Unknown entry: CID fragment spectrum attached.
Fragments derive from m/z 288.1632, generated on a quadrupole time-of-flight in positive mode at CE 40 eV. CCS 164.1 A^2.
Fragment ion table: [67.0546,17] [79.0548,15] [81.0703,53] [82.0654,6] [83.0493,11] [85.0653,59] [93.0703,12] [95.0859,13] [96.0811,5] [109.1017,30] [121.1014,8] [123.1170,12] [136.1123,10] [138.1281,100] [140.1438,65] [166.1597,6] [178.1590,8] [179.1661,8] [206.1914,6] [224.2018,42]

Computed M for [M+H]+: 288.1632 - 1.0073 = 287.1559
Mass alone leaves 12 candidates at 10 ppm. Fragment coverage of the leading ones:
C12H19F2N5O +0.5 ppm, 90%
C14H25NO3S +1.4 ppm, 98%
C14H23ClFN3 -1.8 ppm, 75%
C12H22FN5S -7.2 ppm, 77%
C14H22FNO4 +9.2 ppm, 88%
Taking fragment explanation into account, C14H25NO3S ranks highest (+1.4 ppm; RDBE 3).
Assigned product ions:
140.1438 C9H18N+, loss of C5H8O3S
138.1281 C9H16N+, loss of C5H10O3S
109.1017 C8H13+, loss of C6H13NO3S
85.0653 C5H9O+, loss of C9H17NO2S
81.0703 C6H9+, loss of C8H17NO3S
Structural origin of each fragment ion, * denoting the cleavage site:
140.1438 *N1CCC2(CCC(C)C2)C1
138.1281 *N1CCC2(CCC(C)C2)C1
85.0653 *C1CCOC1C
81.0703 *C1(*)CCC(C)C1
The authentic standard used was 7-methyl-2-[(2-methyloxolan-3-yl)sulfonyl]-2-azaspiro[4.4]nonane, C14H25NO3S, SMILES CC1CCC2(CCN(S(=O)(=O)C3CCOC3C)C2)C1.
